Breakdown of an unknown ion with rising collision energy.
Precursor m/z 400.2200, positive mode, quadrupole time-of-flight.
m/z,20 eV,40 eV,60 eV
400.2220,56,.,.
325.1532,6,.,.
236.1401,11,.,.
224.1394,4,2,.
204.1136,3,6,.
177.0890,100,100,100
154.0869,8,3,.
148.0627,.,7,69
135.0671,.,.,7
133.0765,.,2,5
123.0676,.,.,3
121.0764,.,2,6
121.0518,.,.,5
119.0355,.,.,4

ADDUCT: [M+H]+
FORMULA: C18H25N9O2
SMILES: COCCN1C(=O)CC(CNc2nc(N)c3cnn(C)c3n2)C1c1cnn(C)c1
